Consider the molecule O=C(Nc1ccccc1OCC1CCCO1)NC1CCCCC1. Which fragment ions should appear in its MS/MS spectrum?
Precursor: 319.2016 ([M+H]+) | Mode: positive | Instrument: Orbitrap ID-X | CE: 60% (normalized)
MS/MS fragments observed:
STRONG (>30%): 43.0177 [C2H3O+], 57.0696 [C4H9+], 67.0539 [C5H7+], 85.0645 [C5H9O+]. MEDIUM (5-30%): 41.0384 [C3H5+], 55.0539 [C4H7+], 57.0332 [C3H5O+], 83.0852 [C6H11+], 106.0649 [C7H8N+], 108.0441 [C6H6NO+], 110.0597 [C6H8NO+], 122.0597 [C7H8NO+], 134.0598 [C8H8NO+], 176.1071 [C11H14NO+]. WEAK (<5%): 120.0441 [C7H6NO+].
